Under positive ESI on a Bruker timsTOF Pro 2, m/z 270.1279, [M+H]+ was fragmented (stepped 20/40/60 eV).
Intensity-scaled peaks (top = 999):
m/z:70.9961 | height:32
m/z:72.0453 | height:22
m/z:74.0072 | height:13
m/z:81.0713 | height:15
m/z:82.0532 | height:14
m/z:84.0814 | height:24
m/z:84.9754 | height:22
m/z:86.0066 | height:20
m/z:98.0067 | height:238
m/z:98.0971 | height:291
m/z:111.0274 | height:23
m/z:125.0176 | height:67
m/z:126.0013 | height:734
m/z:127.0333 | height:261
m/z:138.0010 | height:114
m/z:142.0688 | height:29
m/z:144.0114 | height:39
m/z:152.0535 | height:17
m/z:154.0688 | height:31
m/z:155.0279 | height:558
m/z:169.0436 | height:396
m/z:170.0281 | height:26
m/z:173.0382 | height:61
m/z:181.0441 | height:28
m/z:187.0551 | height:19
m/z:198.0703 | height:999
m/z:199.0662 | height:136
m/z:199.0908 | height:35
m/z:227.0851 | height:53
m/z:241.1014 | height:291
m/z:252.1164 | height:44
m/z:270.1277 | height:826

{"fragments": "198.0703 C8H12N3OS+; 155.0279 C6H7N2OS+; 126.0013 C5H4NOS+", "formula": "C12H19N3O2S", "groups": "amide; primary amine; morpholine; thiazole", "smiles": "CC1(C)CN(C(=O)c2csc(CCN)n2)CCO1"}
